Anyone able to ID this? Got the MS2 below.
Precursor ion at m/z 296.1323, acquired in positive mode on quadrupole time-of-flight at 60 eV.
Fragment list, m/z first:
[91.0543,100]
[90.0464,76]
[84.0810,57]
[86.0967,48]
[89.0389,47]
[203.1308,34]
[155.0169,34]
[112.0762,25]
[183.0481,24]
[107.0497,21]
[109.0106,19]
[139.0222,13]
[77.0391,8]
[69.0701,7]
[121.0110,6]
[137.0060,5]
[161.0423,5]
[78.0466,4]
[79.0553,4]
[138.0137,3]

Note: [M+H]+ assumed; M = 296.1323 - 1.0073 = 295.1250 Da.
There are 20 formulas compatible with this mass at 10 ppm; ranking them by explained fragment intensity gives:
C15H21NO3S +2.7 ppm, 97%
C13H15F2N5O +1.9 ppm, 90%
C9H22N5O2PS +6.2 ppm, 89%
Unlike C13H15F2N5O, C15H21NO3S can explain m/z 109.0106, namely as C6H5S+.
Note: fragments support C15H21NO3S best. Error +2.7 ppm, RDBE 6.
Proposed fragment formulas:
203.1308 C13H17NO+, loss of C2H5O2S
155.0169 C7H7O2S+, loss of C8H15NO
91.0543 C7H7+, loss of C8H15NO3S; benzyl/tropylium
90.0464 C7H6+, loss of C8H16NO3S
89.0389 C7H5+, loss of C8H17NO3S
86.0967 C5H12N+, loss of C10H10O3S
84.0810 C5H10N+, loss of C10H12O3S; tetrahydropyridinium (piperidine type)
Product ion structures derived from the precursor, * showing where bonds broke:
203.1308 *c1cccc(CC(=O)N2CCCCC2)c1
91.0543 *Cc1cccc(*)c1
90.0464 *Cc1cccc(*)c1
89.0389 *Cc1cccc(*)c1
Formula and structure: C15H21NO3S; CCS(=O)(=O)c1cccc(CC(=O)N2CCCCC2)c1
